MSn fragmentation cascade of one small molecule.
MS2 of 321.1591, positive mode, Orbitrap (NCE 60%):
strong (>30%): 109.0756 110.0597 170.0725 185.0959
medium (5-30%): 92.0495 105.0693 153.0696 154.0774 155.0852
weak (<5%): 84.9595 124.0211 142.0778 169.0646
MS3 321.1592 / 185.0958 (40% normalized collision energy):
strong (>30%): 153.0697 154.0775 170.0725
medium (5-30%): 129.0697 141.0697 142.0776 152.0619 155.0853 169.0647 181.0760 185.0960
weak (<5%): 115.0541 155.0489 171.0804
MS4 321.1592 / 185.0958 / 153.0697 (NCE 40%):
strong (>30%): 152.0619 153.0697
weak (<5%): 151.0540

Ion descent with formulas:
C20H21N2O2+, minus C7H8N2O gives C13H13O+, minus CH4O gives C12H9+
1. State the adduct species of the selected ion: [M+H]+
2. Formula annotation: C20H20N2O2
3. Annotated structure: COc1ccc2cc(C(C)C(=O)NCc3ccccn3)ccc2c1
4. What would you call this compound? 2-(6-methoxy-2-naphthyl)-N-(2-pyridinylmethyl)propanamide
